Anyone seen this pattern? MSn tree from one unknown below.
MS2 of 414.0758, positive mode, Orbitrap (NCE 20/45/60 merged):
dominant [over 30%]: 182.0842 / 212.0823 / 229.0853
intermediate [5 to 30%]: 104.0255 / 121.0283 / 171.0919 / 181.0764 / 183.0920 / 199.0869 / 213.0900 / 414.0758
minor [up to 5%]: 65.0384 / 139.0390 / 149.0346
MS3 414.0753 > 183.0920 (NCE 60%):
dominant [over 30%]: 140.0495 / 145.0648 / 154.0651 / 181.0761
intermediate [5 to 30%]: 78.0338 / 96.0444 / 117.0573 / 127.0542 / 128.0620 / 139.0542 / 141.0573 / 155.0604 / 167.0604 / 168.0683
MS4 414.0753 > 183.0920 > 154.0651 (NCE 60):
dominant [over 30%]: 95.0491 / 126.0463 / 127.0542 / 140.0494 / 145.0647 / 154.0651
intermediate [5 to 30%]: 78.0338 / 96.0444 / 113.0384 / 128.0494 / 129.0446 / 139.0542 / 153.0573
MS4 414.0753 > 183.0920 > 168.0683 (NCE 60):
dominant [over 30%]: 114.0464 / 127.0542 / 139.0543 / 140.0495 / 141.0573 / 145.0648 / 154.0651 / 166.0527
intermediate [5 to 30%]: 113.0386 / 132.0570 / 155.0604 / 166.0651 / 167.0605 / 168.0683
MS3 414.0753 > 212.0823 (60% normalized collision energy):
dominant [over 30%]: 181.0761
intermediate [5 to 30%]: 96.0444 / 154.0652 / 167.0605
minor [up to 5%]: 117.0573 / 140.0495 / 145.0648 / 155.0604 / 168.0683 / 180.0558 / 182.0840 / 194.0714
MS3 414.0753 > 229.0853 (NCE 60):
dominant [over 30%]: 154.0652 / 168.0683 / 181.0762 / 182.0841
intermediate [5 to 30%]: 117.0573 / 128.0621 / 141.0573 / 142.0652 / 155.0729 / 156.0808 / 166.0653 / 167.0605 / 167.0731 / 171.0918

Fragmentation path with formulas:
C19H16N3O6S+ -(C7H5NO6S)-> C12H11N2+ -(CH3N)-> C11H8N+
C19H16N3O6S+ -(C7H5NO6S)-> C12H11N2+ -(CH3)-> C11H8N2+
C19H16N3O6S+ -(C7H6O5S)-> C12H10N3O+
Which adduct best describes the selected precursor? [M+H]+. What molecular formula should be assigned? C19H15N3O6S. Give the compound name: Alofanib. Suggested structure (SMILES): Cc1cc([N+](=O)[O-])c(NS(=O)(=O)c2cccc(C(=O)O)c2)cc1-c1cccnc1.
